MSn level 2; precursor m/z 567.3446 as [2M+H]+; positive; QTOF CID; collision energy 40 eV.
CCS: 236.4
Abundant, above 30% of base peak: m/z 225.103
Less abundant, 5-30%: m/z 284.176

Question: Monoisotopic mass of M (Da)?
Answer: 283.1685
Question: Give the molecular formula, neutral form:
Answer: C17H21N3O
Question: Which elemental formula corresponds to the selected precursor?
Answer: C34H43N6O2+
Question: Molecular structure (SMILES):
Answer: Cc1cc(NCc2cccnc2)ccc1C(=O)NC(C)C
